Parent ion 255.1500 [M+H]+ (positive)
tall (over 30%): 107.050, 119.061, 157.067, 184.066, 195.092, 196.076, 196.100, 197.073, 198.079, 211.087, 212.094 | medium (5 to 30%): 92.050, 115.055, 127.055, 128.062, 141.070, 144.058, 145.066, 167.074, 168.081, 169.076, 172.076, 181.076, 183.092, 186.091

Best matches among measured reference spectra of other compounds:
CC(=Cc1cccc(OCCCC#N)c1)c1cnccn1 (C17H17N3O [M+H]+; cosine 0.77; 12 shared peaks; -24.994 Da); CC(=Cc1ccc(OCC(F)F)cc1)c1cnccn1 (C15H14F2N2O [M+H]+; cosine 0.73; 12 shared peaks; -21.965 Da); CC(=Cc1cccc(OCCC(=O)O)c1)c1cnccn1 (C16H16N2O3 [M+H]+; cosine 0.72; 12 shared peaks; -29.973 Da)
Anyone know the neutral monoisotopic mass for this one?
254.1419
Deduce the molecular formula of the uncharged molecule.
C16H18N2O
Product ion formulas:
212.094 C13H12N2O+; 211.087 C13H11N2O+; 198.079 C12H10N2O+; 196.100 C13H12N2+; 195.092 C13H11N2+
Q: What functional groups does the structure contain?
benzene ring
What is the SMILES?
CC(=Cc1ccc(OC(C)C)cc1)c1cnccn1
Which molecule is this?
2-{1-[4-(propan-2-yloxy)phenyl]prop-1-en-2-yl}pyrazine
MS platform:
Bruker timsTOF Pro 2
CE:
40 eV
